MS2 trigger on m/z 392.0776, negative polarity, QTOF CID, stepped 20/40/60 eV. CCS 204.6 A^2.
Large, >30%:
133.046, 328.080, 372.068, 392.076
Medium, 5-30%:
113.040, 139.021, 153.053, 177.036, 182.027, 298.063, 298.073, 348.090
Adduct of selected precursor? [M-H]-. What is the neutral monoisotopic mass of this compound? 393.0846. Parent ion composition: C19H16F2NO4S-. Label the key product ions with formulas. 372.068 C19H15FNO4S-; 328.080 C18H15FNO2S-; 177.036 C10H6FO2-; 153.053 C9H7F2-; 133.046 C9H6F-. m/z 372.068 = C19H15FNO4S-. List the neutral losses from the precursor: FH (hydrogen fluoride) to 372.068. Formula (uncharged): C19H17F2NO4S. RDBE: 11. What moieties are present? carboxylic acid; amide; benzene ring; pyrrolidine; thiophene; aryl fluoride. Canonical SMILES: O=C(O)C1CN(C(=O)c2cc3c(s2)CCOC3)CC1c1ccc(F)cc1F. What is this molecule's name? (3R,4S)-4-(2,4-difluorophenyl)-1-{4H,6H,7H-thieno[3,2-c]pyran-2-carbonyl}pyrrolidine-3-carboxylic acid.
